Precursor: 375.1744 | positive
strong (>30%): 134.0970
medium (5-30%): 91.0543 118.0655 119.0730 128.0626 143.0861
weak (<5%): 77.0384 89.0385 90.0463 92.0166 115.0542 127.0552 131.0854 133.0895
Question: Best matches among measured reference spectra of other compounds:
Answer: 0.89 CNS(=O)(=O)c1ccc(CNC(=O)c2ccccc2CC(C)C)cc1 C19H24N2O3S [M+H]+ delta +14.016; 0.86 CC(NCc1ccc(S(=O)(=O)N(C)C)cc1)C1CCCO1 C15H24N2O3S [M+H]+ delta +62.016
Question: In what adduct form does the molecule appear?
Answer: [M+H]+
Question: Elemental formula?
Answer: C20H26N2O3S
Question: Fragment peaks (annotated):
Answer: 143.0861 C11H11+, 134.0970 C9H12N+, 128.0626 C10H8+, 118.0655 C8H8N+, 91.0543 C7H7+
Question: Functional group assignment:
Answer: amide, sulfonamide, benzene ring
Question: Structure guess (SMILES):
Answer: c1(CC(C)C)ccccc1C(=O)NCc1ccc(S(=O)(=O)N(C)C)cc1
Question: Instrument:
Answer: Bruker timsTOF Pro 2
Question: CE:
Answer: 60 eV
Question: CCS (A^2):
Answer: 195.7
